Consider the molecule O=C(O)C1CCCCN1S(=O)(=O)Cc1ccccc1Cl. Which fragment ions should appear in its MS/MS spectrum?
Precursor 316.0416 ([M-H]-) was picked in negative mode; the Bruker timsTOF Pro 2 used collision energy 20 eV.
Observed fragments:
316.0424	100	C13H15ClNO4S-
128.0715	59	C6H10NO2-
188.9781	29	C7H6ClO2S-
125.0158	23	C7H6Cl-
272.0522	6	C12H15ClNO2S-
236.0850	5
CCS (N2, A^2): 166.5
